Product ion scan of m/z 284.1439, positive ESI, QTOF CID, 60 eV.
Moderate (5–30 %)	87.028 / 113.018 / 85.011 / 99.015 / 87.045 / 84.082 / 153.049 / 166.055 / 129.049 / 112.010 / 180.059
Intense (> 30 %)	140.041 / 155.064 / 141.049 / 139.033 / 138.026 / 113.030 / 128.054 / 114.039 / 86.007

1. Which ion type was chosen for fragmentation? [M+H]+
2. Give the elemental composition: C13H21N3O2S
3. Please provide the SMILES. CCc1cnc(N2CCN(CCCC(=O)O)CC2)s1
